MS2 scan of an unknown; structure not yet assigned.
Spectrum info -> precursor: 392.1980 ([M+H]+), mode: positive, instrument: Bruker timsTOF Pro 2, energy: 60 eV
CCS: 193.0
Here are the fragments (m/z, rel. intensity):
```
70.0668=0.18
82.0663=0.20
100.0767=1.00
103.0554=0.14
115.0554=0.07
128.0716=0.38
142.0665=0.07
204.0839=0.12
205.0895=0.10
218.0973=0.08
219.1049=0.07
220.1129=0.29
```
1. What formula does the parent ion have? C23H26N3O3+
2. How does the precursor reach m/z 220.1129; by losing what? C7H12N2O3
3. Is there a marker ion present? 70.0668 = pyrrolinium (proline/pyrrolidine immonium)
4. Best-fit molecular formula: C23H25N3O3
5. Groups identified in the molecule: carboxylic acid, amide, tertiary amine, benzene ring, indole, pyrrolidine
6. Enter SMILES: O=C(CN1CCCC1C(=O)O)NCC(c1ccccc1)c1c[nH]c2ccccc12
